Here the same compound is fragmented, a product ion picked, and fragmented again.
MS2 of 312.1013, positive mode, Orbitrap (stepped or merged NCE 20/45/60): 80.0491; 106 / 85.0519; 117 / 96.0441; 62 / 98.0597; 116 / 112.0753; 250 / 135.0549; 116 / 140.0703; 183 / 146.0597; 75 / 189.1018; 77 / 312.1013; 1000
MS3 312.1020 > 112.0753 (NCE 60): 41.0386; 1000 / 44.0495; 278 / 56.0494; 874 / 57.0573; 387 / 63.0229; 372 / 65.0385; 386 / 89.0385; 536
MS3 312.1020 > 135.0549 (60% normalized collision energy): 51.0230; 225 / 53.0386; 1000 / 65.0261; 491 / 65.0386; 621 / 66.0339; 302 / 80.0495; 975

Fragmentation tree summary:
C13H18N3O4S+ -(C7H8N2O3S)-> C6H10NO+
C13H18N3O4S+ -(C6H11NO3S)-> C7H7N2O+
1. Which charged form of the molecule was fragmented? [M+H]+
2. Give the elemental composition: C13H17N3O4S
3. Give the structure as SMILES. CNS(=O)(=O)c1ccc(C(=O)N2CCOCC23CC3)cn1
